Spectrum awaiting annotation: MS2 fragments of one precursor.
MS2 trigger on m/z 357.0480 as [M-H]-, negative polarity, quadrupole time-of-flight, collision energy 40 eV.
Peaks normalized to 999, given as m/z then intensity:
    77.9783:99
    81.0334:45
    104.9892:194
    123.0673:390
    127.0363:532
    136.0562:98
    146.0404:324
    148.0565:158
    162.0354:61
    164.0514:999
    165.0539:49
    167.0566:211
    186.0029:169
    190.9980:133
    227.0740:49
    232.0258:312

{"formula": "C13H12F2N4O4S", "smiles": "O=C(O)C1Cn2cnnc2CN1S(=O)(=O)Cc1ccc(F)cc1F"}
